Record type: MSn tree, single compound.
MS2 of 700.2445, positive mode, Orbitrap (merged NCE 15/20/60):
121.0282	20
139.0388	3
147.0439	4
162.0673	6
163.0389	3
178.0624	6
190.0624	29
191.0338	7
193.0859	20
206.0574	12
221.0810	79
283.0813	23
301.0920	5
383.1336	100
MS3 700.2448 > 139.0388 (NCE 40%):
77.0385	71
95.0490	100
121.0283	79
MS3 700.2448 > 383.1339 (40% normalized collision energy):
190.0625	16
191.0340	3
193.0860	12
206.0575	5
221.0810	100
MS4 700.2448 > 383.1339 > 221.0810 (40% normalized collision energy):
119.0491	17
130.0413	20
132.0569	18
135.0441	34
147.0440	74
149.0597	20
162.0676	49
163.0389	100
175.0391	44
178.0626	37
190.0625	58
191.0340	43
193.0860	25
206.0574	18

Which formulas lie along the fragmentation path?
C31H42NO17+ -(C24H35NO14)-> C7H7O3+
C31H42NO17+ -(C13H19NO8)-> C18H23O9+ -(C6H10O5)-> C12H13O4+
ADDUCT: [M+NH4]+
FORMULA: C31H38O17
NAME: Tenuifoliside A
SMILES: COc1cc(C=CC(=O)OC2C(O)C(CO)OC2(CO)OC2OC(COC(=O)c3ccc(O)cc3)C(O)C(O)C2O)cc(OC)c1OC
